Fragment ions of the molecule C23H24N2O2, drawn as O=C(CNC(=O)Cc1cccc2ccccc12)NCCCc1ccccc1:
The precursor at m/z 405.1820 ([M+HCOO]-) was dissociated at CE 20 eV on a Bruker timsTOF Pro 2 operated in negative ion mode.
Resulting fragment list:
Peak m/z	Rel. Int.
141.0714	0.09
191.1180	0.02
217.0986	0.85
359.1774	1.00
